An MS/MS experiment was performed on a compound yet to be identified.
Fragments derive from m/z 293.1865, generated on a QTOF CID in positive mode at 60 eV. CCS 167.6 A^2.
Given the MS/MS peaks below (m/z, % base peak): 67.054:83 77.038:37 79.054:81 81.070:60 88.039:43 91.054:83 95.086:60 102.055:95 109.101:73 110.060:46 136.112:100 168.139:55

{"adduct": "[M+H]+", "precursor_ion": "C16H25N2O3+", "formula": "C16H24N2O3", "rdbe": "6", "smiles": "CCc1cnc(CN2C(C(=O)OC)CC3CCCCC32)o1"}
